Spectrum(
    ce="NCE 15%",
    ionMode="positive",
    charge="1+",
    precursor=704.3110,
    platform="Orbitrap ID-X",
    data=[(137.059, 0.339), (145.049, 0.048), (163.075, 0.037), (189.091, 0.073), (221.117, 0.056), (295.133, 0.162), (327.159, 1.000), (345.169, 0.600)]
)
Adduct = [M+NH4]+
Formula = C32H46O16
Fragments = 345.169 C20H25O5+, 327.159 C20H23O4+, 137.059 C8H9O2+
Class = Lignans, neolignans and related compounds > Lignan glycosides
Groups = phenol; alcohol; methoxy; glycoside; benzene ring
Smiles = OCC1OC(OCC(Cc2ccc(O)c(OC)c2)C(COC2OC(CO)C(O)C(O)C2O)Cc2ccc(O)c(OC)c2)C(O)C(O)C1O
Name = Secoisolariciresinol diglucoside
